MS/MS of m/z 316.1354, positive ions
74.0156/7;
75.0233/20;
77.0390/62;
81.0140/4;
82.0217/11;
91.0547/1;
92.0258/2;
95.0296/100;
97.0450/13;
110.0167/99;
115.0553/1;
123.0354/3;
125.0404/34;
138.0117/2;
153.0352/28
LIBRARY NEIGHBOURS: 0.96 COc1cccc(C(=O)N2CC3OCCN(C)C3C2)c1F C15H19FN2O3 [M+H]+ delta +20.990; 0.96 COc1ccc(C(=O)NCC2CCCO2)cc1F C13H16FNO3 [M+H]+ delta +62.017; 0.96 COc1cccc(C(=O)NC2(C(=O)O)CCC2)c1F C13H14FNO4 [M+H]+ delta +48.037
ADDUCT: [M+H]+
CANDIDATE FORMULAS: C18H18FNO3 (+3.3 ppm), C15H23Cl2N3 (+3.9 ppm), C13H16F3N5O (-8.2 ppm), C8H22FN7OS2 (-9.5 ppm); 41 CHNOPSFCl formulas within 10 ppm
FORMULA: C18H18FNO3
FRAGMENTS: 110.0167 C6H3FO+; 95.0296 C6H4F+; 77.0390 C6H5+
SMILES: COc1cccc(C2(NC(=O)c3cccc(OC)c3F)CC2)c1
NAME: 2-fluoro-3-methoxy-N-[1-(3-methoxyphenyl)cyclopropyl]benzamide
INSTRUMENT: Bruker timsTOF Pro 2
COLLISION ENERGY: 60 eV
CCS: 172.6
